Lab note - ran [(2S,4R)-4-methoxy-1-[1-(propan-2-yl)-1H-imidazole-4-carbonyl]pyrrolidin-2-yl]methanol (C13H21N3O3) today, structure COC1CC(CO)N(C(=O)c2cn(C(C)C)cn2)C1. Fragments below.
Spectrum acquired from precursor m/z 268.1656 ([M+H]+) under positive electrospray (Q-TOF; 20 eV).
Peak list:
strong (>30%): 114.0917 137.0714 155.0820 268.1660
medium (5-30%): 82.0657 95.0245 250.1555
weak (<5%): 236.1396
